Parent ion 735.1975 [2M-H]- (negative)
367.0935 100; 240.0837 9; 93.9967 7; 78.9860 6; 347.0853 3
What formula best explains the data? C14H19F3N2O4S. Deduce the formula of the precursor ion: C28H37F6N4O8S2-. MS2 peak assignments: 93.9967 CH4NO2S-, 78.9860 CH3O2S-. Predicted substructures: amide, sulfonamide, piperidine, furan, trifluoromethyl. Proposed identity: N-({5-[4-(2,2,2-trifluoroethyl)piperidine-1-carbonyl]furan-2-yl}methyl)methanesulfonamide. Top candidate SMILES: CS(=O)(=O)NCc1ccc(C(=O)N2CCC(CC(F)(F)F)CC2)o1. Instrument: Bruker timsTOF Pro 2. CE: 60 eV. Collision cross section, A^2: 245.3.
